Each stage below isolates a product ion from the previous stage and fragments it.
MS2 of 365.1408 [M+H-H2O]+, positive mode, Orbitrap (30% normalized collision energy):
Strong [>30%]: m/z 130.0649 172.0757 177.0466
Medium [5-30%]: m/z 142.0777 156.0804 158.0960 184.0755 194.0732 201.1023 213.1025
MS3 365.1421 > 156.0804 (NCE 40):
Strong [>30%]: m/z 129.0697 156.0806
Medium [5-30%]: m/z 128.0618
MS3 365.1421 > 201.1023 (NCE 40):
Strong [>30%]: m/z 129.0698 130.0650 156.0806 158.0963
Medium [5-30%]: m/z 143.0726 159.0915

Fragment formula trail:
C22H22ClN2O+ -(C11H12ClNO)-> C11H10N+
C22H22ClN2O+ -(C10H9Cl)-> C12H13N2O+
What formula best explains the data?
C22H23ClN2O2
Identify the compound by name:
1-[4-(4-chlorophenyl)-4-hydroxypiperidin-1-yl]-3-(1H-indol-3-yl)propan-1-one
Predicted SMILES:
O=C(CCc1c[nH]c2ccccc12)N1CCC(O)(c2ccc(Cl)cc2)CC1
